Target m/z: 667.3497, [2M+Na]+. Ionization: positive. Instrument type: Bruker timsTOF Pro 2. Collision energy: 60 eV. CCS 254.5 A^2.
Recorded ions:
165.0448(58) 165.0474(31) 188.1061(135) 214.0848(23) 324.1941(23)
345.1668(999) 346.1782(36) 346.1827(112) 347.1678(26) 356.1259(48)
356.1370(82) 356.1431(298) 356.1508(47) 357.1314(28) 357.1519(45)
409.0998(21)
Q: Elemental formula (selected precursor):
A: C38H44N8NaO2+
Q: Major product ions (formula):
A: 345.1668 C19H22N4NaO+; 165.0448 C11H5N2+
Q: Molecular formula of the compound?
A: C19H22N4O
Q: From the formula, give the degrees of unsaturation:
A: 11
Q: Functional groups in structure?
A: amide, benzene ring, indole, piperidine, pyrazole
Q: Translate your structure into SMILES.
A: Cc1cc(C)n(C2CCCN(C(=O)c3ccc4cc[nH]c4c3)C2)n1
Q: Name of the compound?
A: 6-[3-(3,5-dimethyl-1H-pyrazol-1-yl)piperidine-1-carbonyl]-1H-indole
